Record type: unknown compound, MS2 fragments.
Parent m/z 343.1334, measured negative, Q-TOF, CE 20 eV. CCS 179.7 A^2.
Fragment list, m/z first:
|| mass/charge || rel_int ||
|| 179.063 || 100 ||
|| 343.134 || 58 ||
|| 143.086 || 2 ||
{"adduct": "[M-H]-", "formula": "C18H21ClN4O", "smiles": "C1CCCC1(C(=O)NCc1nncn1C1CC1)c1ccc(Cl)cc1"}
